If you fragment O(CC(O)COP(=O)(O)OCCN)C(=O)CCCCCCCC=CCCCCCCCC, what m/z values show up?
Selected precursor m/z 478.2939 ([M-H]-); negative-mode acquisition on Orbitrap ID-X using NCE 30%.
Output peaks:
196.0367 : 10, 214.0473 : 2, 281.2472 : 100, 478.2925 : 4
